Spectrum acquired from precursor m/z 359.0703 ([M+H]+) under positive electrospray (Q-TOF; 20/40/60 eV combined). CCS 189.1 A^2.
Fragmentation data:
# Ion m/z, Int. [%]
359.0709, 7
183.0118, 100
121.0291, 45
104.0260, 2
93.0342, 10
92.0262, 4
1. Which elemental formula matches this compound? C17H14N2O5S
2. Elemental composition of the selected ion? C17H15N2O5S+
3. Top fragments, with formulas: 121.0291 C7H5O2+; 93.0342 C6H5O+; 92.0262 C6H4O+
4. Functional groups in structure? sulfone; benzene ring
5. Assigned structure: c1cc(S(C)(=O)=O)ccc1-c1nc(-c2ccc3c(c2)OCCO3)no1
